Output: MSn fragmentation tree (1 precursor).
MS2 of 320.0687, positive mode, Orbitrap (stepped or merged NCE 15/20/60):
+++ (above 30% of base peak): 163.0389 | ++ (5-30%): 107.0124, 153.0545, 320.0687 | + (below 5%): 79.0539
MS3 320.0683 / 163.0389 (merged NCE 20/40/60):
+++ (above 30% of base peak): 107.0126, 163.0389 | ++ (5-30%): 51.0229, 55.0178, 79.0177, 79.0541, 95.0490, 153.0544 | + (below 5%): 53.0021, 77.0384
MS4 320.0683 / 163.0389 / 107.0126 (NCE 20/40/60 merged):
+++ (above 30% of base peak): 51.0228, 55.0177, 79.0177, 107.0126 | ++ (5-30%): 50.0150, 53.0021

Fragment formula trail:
C16H15ClNO4+, minus C7H8ClNO gives C9H7O3+, minus C3H4O gives C6H3O2+
Q: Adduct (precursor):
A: [M+H]+
Q: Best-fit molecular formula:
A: C16H14ClNO4
Q: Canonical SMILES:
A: COc1ccc(Cl)cc1NC(=O)c1ccc2c(c1)OCCO2
